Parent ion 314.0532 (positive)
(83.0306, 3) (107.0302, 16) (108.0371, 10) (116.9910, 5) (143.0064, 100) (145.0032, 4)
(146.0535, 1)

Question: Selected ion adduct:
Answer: [M+H]+
Question: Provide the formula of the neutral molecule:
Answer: C13H13ClFN3OS
Question: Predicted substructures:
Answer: amide; benzene ring; aryl fluoride; aryl chloride
Question: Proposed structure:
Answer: CCc1nnsc1C(=O)N(C)Cc1c(F)cccc1Cl
Question: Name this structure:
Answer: N-[(2-chloro-6-fluorophenyl)methyl]-4-ethyl-N-methyl-1,2,3-thiadiazole-5-carboxamide
Question: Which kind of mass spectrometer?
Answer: Bruker timsTOF Pro 2
Question: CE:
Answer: 60 eV
Question: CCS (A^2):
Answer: 164.3
